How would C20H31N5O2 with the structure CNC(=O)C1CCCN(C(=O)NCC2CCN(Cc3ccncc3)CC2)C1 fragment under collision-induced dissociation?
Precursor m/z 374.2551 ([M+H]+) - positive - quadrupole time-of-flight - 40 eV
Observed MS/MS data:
    84.0811:7
    92.0493:4
    112.0761:9
    114.0914:4
    125.1076:2
    135.0917:2
    139.0866:3
    143.1182:36
    153.1022:3
    189.1390:11
    232.1449:100
Collision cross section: 188.9
